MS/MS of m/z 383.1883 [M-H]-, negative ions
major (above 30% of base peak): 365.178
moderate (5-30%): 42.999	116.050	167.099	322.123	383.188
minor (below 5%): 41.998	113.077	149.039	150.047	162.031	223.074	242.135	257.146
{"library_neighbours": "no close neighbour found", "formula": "C19H25BN4O4", "fragments": "365.178 C19H22BN4O3-; 167.099 C7H12BN2O2-; 116.050 C8H6N-; 42.999 BO2-; 41.998 CNO-", "diagnostic_ions": "41.998 = cyanate", "name": "Bortezomib", "smiles": "CC(C)CC(NC(=O)C(Cc1ccccc1)NC(=O)c1cnccn1)B(O)O", "instrument": "Orbitrap ID-X", "collision_energy": "NCE 15/20/60 merged"}
